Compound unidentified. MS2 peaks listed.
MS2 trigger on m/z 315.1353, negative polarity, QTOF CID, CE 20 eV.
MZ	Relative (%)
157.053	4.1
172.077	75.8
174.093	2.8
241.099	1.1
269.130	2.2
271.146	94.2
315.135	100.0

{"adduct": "[M-H]-", "neutral_mass": "316.1423", "fragments": "271.146 C16H19N2O2-; 172.077 C11H10NO-; 157.053 C10H7NO-", "neutral_losses": "CO2 (carbon dioxide) to 271.146", "formula": "C17H20N2O4", "smiles": "COc1ccc2cc(C(=O)NC(C(=O)O)C(C)C)c(C)nc2c1"}
